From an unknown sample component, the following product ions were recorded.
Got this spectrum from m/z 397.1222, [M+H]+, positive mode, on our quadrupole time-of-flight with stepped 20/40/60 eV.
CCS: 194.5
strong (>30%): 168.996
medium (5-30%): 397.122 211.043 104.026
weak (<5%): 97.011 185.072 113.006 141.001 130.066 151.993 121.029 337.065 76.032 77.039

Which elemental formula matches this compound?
C21H20N2O4S
Identify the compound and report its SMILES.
O=S(=O)(c1ccccc1C(=O)Nc1ccc(Oc2ccccc2)cn1)C(C)C
